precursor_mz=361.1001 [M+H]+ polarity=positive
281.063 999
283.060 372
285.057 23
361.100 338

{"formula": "C16H17ClN6S", "smiles": "Clc1cccc(-n2c(SCc3cn[nH]c3)nnc2N2CCCC2)c1", "instrument": "Bruker timsTOF Pro 2", "collision_energy": "20 eV", "ccs": "185.0"}
